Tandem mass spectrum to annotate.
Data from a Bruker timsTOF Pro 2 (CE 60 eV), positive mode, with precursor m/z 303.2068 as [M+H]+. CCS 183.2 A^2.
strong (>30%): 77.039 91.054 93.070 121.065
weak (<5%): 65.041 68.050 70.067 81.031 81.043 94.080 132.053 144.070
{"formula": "C18H26N2O2", "smiles": "C(=O)(CNC1CC1)NCc1ccc(C)cc1OC1CCCC1"}
